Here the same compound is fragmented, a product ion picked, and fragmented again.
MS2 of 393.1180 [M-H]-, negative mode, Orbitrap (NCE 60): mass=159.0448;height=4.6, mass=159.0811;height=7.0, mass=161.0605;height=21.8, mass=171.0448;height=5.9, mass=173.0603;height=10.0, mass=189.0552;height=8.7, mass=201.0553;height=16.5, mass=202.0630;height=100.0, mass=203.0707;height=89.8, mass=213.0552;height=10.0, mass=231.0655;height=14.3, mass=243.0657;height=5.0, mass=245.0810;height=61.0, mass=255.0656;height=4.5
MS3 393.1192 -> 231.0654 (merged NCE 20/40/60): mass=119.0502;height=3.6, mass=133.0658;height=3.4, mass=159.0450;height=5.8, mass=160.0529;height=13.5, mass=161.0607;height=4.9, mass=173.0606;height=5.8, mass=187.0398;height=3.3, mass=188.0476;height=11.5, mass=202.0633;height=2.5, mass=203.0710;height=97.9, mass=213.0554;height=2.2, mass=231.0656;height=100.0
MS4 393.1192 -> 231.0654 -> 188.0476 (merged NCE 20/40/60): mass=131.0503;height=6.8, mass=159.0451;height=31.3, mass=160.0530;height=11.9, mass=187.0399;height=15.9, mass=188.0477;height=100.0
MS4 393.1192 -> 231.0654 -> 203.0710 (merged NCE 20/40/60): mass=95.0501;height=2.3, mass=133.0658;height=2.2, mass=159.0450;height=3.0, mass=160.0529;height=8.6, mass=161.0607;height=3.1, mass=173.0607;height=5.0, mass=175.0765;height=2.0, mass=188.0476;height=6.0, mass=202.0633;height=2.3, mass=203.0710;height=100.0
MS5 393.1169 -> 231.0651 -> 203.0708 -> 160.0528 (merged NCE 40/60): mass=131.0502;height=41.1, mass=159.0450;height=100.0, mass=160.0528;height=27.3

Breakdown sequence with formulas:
C19H21O9- -(C6H10O5)-> C13H11O4- -(C2H3O)-> C11H8O3-
C19H21O9- -(C6H10O5)-> C13H11O4- -(CO)-> C12H11O3- -(C2H3O)-> C10H8O2-
formula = C19H22O9
np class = Polyketides; Chromanes
smiles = CC(=O)Cc1cc(=O)c2c(C)cc(O)c(C3OC(CO)C(O)C(O)C3O)c2o1
name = Aloeresin B
